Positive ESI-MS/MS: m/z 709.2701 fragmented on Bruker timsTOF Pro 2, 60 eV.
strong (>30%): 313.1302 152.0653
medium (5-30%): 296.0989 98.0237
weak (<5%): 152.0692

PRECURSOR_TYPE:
[2M+H]+
MONOISOTOPIC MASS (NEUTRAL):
354.1304
What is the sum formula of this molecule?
C16H17F3N4O2
So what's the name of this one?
N-[1-acetyl-6-(trifluoromethyl)piperidin-3-yl]-5-cyano-6-methylpyridine-2-carboxamide
Molecular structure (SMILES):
CC(=O)N1CC(NC(=O)c2ccc(C#N)c(C)n2)CCC1C(F)(F)F
